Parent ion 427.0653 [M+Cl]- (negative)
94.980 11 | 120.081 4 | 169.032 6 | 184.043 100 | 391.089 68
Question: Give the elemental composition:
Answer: C19H21ClN2O3S
Question: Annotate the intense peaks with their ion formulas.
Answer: 391.089 C19H20ClN2O3S-; 120.081 C8H10N-
Question: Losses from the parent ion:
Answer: ClH (hydrogen chloride) to 391.089
Question: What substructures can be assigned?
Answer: lactam, sulfonamide, benzene ring, aryl chloride
Question: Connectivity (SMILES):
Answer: Cc1ccc(S(=O)(=O)NCC2CC(=O)N(c3ccc(Cl)cc3)C2)c(C)c1
Question: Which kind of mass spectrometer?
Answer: Orbitrap ID-X
Question: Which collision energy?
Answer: NCE 15/20/60 merged
